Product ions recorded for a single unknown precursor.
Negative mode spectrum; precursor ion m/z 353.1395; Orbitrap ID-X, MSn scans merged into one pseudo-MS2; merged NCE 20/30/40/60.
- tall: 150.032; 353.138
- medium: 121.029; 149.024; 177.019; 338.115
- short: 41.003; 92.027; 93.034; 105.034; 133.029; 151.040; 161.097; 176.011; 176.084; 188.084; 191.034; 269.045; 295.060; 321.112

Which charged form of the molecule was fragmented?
[M-H]-
Formula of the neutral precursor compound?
C21H22O5
Structure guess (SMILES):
COc1c(C=CC(=O)c2ccc(O)c(CC=C(C)C)c2)ccc(O)c1O
Chemical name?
Licochalcone D
